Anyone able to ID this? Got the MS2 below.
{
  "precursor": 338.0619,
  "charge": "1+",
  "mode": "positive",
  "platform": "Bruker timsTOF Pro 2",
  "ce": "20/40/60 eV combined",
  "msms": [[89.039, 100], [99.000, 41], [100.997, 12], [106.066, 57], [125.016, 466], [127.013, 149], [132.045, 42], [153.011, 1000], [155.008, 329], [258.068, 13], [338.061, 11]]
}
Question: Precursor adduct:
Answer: [M+H]+
Question: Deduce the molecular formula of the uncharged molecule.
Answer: C16H16ClNO3S
Question: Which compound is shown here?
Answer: 4-chloro-N-[2-(methanesulfonylmethyl)phenyl]-3-methylbenzamide
Question: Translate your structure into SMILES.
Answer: Cc1cc(C(=O)Nc2ccccc2CS(C)(=O)=O)ccc1Cl
